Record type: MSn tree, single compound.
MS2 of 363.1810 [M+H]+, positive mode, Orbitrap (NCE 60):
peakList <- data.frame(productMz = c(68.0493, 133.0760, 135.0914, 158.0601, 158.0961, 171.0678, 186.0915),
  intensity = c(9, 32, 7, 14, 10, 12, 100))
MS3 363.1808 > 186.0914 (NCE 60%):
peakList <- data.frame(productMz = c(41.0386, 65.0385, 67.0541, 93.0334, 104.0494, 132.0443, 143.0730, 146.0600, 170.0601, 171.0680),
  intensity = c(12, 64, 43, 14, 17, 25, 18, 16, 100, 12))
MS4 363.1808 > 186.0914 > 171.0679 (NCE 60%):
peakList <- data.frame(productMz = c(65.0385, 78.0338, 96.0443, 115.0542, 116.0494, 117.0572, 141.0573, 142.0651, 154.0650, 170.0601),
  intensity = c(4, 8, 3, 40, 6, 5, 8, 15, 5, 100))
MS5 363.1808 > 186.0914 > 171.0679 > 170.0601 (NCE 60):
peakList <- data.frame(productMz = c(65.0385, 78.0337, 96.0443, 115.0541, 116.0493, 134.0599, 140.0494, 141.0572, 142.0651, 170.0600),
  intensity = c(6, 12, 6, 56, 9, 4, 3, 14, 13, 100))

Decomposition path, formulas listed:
C21H23N4O2+ -(C9H11N3O)-> C12H12NO+ -(CH3)-> C11H9NO+ -(H)-> C11H8NO+
Q: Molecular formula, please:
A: C21H22N4O2
Q: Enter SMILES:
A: Cc1cc(C(=O)N2CCCC(c3nc4ccccc4o3)C2)nc(C2CC2)n1
